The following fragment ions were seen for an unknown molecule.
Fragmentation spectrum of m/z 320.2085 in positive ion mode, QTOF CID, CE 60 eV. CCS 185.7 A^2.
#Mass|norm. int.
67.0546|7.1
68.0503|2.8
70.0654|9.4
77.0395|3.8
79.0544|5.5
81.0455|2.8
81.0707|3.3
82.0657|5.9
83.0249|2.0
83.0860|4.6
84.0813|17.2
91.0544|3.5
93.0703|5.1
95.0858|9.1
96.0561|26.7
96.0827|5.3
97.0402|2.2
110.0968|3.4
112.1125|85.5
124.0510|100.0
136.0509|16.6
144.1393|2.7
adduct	[M+H]+
formula	C16H25N5O2
smiles	COCCC1CCN(C(=O)Nc2cc(C)n(CCC#N)n2)CC1
